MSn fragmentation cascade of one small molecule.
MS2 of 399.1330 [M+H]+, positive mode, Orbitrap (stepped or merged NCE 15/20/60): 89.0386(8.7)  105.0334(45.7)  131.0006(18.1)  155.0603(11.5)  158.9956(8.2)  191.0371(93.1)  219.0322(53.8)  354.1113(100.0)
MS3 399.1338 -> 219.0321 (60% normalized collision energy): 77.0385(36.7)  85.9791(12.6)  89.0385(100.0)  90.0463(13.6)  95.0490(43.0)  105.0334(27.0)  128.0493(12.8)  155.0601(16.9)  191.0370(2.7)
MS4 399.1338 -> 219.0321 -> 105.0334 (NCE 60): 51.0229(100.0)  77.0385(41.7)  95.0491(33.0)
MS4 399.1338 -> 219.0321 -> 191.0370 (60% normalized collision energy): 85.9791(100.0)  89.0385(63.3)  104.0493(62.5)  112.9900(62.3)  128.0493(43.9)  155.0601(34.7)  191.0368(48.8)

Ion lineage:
C19H20ClN6O2+ -(C8H12N4O)-> C11H8ClN2O+ -(C4H3ClN2)-> C7H5O+
C19H20ClN6O2+ -(C8H12N4O)-> C11H8ClN2O+ -(CO)-> C10H8ClN2+
Formula	C19H19ClN6O2
Smiles	Cn1ncc2c1CCN(C(=O)c1ccc(Cn3cc(Cl)cn3)cc1)C2C(N)=O
